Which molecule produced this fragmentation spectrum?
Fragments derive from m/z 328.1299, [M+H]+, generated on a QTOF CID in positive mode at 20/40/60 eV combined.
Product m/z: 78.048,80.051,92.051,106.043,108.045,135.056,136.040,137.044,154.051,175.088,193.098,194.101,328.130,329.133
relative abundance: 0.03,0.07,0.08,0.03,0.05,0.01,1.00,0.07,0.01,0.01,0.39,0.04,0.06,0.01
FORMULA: C17H17N3O4
SMILES: Cc1cc(=O)c(C(=O)N(Cc2ccc([N+](=O)[O-])cc2)C2CC2)c[nH]1
NAME: N-cyclopropyl-6-methyl-N-[(4-nitrophenyl)methyl]-4-oxo-1,4-dihydropyridine-3-carboxamide
